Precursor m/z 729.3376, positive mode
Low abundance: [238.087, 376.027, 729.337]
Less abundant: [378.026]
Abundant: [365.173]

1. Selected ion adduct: [2M+H]+
2. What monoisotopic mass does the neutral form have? 364.1648
3. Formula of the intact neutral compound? C19H20N6O2
4. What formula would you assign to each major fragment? 365.173 C19H21N6O2+
5. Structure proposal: Cc1ccc(C(=O)NC(C)c2nnnn2C)cc1NC(=O)c1ccccc1
6. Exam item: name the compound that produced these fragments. 3-benzamido-4-methyl-N-[1-(1-methyl-1H-1,2,3,4-tetrazol-5-yl)ethyl]benzamide
7. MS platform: Bruker timsTOF Pro 2
8. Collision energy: 20 eV
9. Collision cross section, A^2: 259.5
